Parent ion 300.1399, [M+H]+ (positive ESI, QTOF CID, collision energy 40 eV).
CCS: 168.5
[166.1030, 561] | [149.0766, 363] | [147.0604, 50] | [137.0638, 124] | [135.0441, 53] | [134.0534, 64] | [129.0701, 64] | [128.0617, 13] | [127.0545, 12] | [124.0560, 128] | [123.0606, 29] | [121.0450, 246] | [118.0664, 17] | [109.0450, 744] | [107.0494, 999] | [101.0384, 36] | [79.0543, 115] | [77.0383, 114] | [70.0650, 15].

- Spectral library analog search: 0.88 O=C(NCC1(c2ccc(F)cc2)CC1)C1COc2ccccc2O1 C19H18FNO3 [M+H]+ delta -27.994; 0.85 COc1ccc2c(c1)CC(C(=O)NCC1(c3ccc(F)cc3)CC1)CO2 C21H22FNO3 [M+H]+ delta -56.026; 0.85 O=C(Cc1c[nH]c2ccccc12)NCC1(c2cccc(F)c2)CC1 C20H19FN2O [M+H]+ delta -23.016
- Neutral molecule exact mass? 299.1322
- Formulas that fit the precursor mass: C11H18FN7S (-0.7 ppm), C18H18FNO2 (+1.6 ppm), C15H19F2NO3 (-2.3 ppm), C10H23ClFN5S (-6.9 ppm), C11H23F2N3S2 (+8.3 ppm); 28 CHNOPSFCl formulas within 10 ppm
- Molecular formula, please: C18H18FNO2
- Fragmentation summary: 166.1030 C10H13FN+; 149.0766 C10H10F+; 137.0638 C8H8FN+; 121.0450 C8H6F+; 109.0450 C7H6F+; 107.0494 C7H7O+; 79.0543 C6H7+; 77.0383 C6H5+
- Diagnostic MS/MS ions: 109.0450 = fluorobenzyl; 77.0383 = phenyl
- Identify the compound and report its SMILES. O=C(Cc1ccccc1O)NCC1(c2ccc(F)cc2)CC1
